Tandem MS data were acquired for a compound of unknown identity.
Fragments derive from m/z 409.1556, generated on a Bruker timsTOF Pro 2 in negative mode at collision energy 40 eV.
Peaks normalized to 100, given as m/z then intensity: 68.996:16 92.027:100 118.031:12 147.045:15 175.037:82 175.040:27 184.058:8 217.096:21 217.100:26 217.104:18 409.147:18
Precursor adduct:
[M-H]-
Annotated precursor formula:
C21H21F4N2O2-
Deduce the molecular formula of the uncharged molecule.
C21H22F4N2O2
Give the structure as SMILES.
O=C(NC1CCN(Cc2ccccc2F)CC1)c1ccc(OCC(F)(F)F)cc1
